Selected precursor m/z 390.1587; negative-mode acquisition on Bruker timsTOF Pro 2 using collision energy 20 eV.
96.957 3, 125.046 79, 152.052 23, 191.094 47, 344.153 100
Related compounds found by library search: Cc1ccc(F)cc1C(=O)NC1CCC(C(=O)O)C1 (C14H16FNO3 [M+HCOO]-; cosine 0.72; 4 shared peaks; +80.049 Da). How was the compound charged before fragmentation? [M+HCOO]-. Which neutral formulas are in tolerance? C17H20FN5O2 (+1.1 ppm), C15H25FN3O3P (-3.6 ppm), C15H19F4N5 (+8.2 ppm), C17H25F2NO2S (+9.0 ppm); 47 CHNOPSFCl formulas within 10 ppm. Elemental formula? C17H20FN5O2. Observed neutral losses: CH2O2 (formic acid from the adduct) to 344.153. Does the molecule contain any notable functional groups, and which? amide, benzene ring, piperidine, imidazole, aryl fluoride. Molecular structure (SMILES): Cc1cccc(C(=O)N2CCC(n3cnc(C(N)=O)c3N)CC2)c1F.
